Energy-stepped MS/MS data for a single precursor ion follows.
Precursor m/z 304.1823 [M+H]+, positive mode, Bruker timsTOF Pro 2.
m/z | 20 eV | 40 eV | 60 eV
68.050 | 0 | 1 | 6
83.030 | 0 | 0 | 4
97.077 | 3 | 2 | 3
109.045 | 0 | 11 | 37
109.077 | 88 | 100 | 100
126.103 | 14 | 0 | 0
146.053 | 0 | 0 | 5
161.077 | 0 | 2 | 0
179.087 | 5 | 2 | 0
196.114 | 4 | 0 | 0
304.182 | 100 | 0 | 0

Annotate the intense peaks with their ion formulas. 126.103 C6H12N3+; 109.045 C7H6F+. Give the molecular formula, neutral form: C17H22FN3O. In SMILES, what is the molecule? Cc1nc(CNC(=O)CC(C)Cc2cccc(F)c2)[nH]c1C.
